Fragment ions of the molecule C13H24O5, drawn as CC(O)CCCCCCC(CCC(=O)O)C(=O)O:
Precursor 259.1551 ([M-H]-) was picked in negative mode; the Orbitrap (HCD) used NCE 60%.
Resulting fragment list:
Peak	m/z	Intensity [%]	assignment
1	41.003	38	C2HO-
2	43.019	9	C2H3O-
3	57.034	13	C3H5O-
4	59.013	12	C2H3O2-
5	71.013	23	C3H3O2-
6	71.050	100	C4H7O-
7	97.066	10	C6H9O-
8	215.165	14	C12H23O3-
